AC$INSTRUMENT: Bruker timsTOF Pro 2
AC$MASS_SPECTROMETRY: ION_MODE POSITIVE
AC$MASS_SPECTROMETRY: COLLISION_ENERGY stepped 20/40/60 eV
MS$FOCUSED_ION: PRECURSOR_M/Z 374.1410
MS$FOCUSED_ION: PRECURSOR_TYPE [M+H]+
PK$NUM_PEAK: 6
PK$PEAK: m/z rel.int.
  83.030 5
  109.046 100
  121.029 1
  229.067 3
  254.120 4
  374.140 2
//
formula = C20H20FNO5
precursor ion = C20H21FNO5+
smiles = O=C(O)CC1CN(C(=O)c2ccccc2OCc2ccc(F)cc2)CCO1
